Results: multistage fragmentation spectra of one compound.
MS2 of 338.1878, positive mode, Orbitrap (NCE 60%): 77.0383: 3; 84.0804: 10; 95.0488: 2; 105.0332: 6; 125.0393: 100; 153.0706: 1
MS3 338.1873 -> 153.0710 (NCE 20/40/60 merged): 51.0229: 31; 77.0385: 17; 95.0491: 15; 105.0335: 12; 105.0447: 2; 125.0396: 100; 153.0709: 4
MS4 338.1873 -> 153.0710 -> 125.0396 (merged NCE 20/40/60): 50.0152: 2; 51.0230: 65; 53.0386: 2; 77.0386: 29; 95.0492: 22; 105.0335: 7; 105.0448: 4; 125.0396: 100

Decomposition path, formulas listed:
C17H25FN3O3+ -(C8H15N3O2)-> C9H10FO+ -(C2H4)-> C7H6FO+
{"adduct": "[M+H]+", "formula": "C17H24FN3O3", "smiles": "CCOc1ccc(CNC(=O)N2CCCC(C(=O)NC)C2)cc1F"}
